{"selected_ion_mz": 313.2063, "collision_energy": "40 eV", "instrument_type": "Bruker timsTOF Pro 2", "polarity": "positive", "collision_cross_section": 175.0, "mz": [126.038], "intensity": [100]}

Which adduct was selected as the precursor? [M+H]+. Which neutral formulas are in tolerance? C15H28N4OS (+2.1 ppm), C11H28N4O6 (-6.0 ppm), C8H25FN10S (+7.0 ppm), C17H26F2N2O (-7.4 ppm); 14 CHNOPSFCl formulas within 10 ppm. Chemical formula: C15H28N4OS. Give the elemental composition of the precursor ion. C15H29N4OS+. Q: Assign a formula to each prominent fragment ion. 126.038 C6H8NS+. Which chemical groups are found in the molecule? tertiary amine; urea; thiazole. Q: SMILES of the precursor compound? CCC(CC)(CNC(=O)NC(C)c1nc(C)cs1)N(C)C.
